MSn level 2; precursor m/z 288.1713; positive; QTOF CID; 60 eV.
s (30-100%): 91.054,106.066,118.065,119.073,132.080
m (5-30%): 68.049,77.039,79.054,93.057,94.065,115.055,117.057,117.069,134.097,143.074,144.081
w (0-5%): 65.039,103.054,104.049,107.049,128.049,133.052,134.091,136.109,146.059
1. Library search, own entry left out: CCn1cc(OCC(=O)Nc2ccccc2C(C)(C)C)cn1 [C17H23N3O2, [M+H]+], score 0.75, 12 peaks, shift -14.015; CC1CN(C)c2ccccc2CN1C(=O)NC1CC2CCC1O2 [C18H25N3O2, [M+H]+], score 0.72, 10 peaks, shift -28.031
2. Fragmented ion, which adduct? [M+H]+
3. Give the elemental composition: C16H21N3O2
4. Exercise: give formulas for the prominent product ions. 118.065 C8H8N+; 106.066 C7H8N+; 91.054 C7H7+
5. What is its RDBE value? 8
6. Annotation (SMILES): C(CC)c1ccccc1NC(=O)C(=O)N(C)C(C)CC#N
7. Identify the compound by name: N-(1-cyanopropan-2-yl)-N-methyl-N'-(2-propylphenyl)ethanediamide
